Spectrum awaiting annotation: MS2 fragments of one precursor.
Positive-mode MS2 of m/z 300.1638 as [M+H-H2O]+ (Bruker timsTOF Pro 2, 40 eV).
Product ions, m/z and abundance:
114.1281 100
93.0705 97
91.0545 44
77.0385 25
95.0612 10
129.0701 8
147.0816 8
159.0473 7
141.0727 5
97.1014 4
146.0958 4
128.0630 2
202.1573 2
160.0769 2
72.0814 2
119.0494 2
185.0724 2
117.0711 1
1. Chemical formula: C15H27NO4S
2. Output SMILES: C(NC(=O)C1CC12CCS(=O)(=O)CC2)(C(C)C)C(C)(C)O
